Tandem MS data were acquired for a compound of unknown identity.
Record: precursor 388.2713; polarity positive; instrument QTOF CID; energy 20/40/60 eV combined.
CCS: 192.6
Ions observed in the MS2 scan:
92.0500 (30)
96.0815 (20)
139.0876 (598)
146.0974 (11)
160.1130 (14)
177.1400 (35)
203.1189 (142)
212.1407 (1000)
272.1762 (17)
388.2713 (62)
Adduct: [M+H]+
Neutral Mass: 387.2634
Precursor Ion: C21H34N5O2+
Fragments: 212.1407 C10H18N3O2+, 203.1189 C12H15N2O+, 177.1400 C11H17N2+, 139.0876 C7H11N2O+, 92.0500 C6H6N+
Formula: C21H33N5O2
Rdbe: 8
Groups: amide; tertiary amine; urea; pyridine; piperidine
Smiles: CN(C)C(=O)CN1CCC(NC(=O)N2CCC(Cc3cccnc3)CC2)CC1
